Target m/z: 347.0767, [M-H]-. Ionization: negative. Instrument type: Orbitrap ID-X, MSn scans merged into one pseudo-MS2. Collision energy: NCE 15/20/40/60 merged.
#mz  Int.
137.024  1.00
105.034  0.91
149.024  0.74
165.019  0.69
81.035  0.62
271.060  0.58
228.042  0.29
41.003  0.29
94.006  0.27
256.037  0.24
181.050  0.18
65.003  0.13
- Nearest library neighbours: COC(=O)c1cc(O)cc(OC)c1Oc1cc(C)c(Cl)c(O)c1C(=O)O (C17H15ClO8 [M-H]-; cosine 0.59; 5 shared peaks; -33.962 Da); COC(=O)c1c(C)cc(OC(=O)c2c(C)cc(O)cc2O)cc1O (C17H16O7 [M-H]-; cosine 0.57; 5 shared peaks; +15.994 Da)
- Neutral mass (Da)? 348.0845
- Molecular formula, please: C17H16O8
- Peak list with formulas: 149.024 C8H5O3-; 137.024 C7H5O3-; 105.034 C7H5O-
- What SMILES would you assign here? COC(=O)c1c(O)cc(C)cc1Oc1c(OC)cc(O)cc1C(=O)O
